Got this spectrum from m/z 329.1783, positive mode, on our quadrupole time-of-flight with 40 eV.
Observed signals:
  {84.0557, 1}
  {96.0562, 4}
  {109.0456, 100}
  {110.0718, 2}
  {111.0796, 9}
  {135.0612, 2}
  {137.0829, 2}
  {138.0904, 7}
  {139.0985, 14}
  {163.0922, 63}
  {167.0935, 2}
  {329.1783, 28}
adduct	[M+H]+
neutral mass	328.1699
formula	C18H21FN4O
diagnostic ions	109.0456 = fluorobenzyl
smiles	Cc1nnc2n1CCN(C(=O)C1(c3ccccc3F)CCCC1)C2
